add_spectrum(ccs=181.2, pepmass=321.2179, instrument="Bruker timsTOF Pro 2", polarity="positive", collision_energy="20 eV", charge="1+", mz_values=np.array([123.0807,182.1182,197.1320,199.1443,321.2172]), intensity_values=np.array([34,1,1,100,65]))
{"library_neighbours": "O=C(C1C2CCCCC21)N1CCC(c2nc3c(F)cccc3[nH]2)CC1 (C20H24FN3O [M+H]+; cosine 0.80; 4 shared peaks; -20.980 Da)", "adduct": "[M+H]+", "neutral_mass": "320.2100", "formula": "C18H28N2O3", "fragments": "199.1443 C10H19N2O2+; 123.0807 C8H11O+", "smiles": "C1(C2CCN(C(=O)C=C3CCCCC3)CC2)OCCC1C(N)=O"}
